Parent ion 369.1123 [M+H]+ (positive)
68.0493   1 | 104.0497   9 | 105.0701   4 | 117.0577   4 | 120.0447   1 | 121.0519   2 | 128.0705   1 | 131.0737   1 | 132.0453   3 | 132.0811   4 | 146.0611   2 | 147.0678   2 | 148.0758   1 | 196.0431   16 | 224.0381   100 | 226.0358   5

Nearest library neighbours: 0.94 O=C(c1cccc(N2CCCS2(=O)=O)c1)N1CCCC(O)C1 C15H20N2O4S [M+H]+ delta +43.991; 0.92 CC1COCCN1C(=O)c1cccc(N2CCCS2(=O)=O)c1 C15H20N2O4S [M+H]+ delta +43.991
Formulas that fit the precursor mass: C15H18FN4O4P (+0.1 ppm), C11H19Cl2FN8O (+2.0 ppm), C16H20N2O6S (+2.2 ppm), C14H22F2N2O3S2 (+2.8 ppm); 135 CHNOPSFCl formulas within 10 ppm
Molecular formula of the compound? C16H20N2O6S
Give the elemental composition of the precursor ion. C16H21N2O6S+
Which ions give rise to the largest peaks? 224.0381 C10H10NO3S+, 196.0431 C9H10NO2S+, 132.0811 C9H10N+, 117.0577 C8H7N+, 104.0497 C7H6N+
rdbe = 8
Any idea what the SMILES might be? COC(=O)C1CC(O)CN1C(=O)c1cccc(N2CCCS2(=O)=O)c1
MS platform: Bruker timsTOF Pro 2
CE: 40 eV
CCS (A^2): 177.7
